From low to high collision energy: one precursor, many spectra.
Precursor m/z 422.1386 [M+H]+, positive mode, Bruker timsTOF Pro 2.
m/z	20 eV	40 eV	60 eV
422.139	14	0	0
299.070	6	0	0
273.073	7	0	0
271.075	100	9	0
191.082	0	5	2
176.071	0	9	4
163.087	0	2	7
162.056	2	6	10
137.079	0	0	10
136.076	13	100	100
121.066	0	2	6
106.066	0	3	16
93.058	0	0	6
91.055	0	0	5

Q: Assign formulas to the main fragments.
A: 162.056 C9H8NO2+; 136.076 C8H10NO+; 106.066 C7H8N+
Q: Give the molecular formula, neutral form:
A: C19H23N3O6S
Q: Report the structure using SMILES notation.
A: COc1cccc(NC(=O)CN(CC(=O)Nc2cccc(OC)c2)S(C)(=O)=O)c1
